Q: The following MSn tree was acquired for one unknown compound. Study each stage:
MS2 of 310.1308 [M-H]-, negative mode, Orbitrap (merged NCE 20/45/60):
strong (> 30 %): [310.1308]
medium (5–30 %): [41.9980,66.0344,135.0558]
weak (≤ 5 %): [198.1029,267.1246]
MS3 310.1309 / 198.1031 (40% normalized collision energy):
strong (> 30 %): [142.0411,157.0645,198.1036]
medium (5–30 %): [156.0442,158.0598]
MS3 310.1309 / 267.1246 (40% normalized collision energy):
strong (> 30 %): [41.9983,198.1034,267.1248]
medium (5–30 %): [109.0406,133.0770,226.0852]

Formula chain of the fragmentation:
C16H16N5O2-, minus CHNO gives C15H15N4O-
{"formula": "C16H17N5O2", "smiles": "O=C(Nc1cnc(CC2CC2)nc1)c1cc(=O)[nH]c(C2CC2)n1"}
